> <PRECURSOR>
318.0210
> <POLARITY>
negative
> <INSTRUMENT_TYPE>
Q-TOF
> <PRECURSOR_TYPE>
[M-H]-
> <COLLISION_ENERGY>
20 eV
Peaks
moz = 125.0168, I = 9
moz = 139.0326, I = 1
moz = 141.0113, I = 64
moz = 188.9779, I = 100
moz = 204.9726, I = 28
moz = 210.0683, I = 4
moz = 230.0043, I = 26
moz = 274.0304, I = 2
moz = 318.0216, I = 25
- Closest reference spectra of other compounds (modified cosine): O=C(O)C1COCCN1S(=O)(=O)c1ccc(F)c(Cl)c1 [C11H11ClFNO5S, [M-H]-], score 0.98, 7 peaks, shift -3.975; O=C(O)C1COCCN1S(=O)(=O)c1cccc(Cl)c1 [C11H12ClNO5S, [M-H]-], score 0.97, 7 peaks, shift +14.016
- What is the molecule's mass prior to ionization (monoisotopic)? 319.0281
- Candidate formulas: C10H8ClF2N5O3 (-0.3 ppm), C12H14ClNO5S (+0.5 ppm), C8H16Cl2N3O4P (+8.6 ppm); 80 CHNOPSFCl formulas within 10 ppm
- Chemical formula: C12H14ClNO5S
- Annotation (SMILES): Cc1ccc(Cl)cc1S(=O)(=O)N1CCOCC1C(=O)O
- State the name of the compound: 4-(5-chloro-2-methylbenzenesulfonyl)morpholine-3-carboxylic acid
